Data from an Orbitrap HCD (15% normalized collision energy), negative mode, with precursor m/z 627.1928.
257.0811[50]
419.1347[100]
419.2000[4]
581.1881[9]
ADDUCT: [M+HCOO]-
FORMULA: C27H34O14
CLASS: Phenylpropanoids and polyketides / Stilbenes
NP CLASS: Shikimates and Phenylpropanoids; Stilbenoids; Monomeric stilbenes
NAME: Gnetifolin K
SMILES: COc1cc(C=Cc2cc(O)cc(OC3OC(CO)C(O)C(O)C3O)c2)ccc1OC1OC(CO)C(O)C(O)C1O
REPORTED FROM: Gnetum gnemon
